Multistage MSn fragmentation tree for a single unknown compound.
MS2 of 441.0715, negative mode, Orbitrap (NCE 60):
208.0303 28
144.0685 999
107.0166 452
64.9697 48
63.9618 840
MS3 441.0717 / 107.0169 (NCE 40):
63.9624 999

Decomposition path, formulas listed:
C19H22ClN2O4S2-, minus C16H15ClN2O2S gives C3H7O2S-
Adduct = [M-H]-
Formula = C19H23ClN2O4S2
Smiles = CCCS(=O)(=O)N1CCCc2cc(NS(=O)(=O)Cc3ccccc3Cl)ccc21
